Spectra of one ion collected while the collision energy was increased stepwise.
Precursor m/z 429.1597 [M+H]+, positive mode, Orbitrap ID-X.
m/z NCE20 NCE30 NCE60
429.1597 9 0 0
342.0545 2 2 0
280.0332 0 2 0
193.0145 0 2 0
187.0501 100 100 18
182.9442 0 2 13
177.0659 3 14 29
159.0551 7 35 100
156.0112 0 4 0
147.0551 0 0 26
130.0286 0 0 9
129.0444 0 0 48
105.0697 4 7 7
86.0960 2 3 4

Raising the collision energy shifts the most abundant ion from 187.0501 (C10H7N2O2+) to 159.0551 (C9H7N2O+).
- Which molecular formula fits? C21H24N4O4S
- Assigned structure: CCCCN(C)S(=O)(=O)c1ccc(NC(=O)Cn2cnc3ccccc3c2=O)cc1
